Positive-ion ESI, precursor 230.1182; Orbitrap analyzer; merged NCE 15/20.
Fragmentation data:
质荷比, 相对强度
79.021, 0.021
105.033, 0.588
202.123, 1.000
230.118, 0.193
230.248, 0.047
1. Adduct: [M+H-H2O]+
2. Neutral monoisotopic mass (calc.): 247.1208
3. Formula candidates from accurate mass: C7H17N7OS (-0.2 ppm), C11H18FNO4 (-2.0 ppm), C14H17NO3 (+2.6 ppm), C12H19F2NS (+3.5 ppm)
4. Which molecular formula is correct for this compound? C14H17NO3
5. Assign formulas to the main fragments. 202.123 C13H16NO+, 105.033 C7H5O+
6. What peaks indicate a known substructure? 105.033 = benzoyl
7. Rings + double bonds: 7
8. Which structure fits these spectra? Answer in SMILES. CC1(C(=O)O)CCCCN1C(=O)c1ccccc1
